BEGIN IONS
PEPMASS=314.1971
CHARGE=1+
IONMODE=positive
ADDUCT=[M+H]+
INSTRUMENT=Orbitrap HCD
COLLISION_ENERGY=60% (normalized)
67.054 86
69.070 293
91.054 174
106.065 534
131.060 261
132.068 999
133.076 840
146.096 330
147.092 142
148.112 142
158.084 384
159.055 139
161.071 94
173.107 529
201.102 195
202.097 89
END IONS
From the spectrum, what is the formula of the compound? C17H23N5O. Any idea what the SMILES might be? C1(NC(=O)c2nnn(-c3ccc(C(C)C)cc3)c2N)CCCC1.
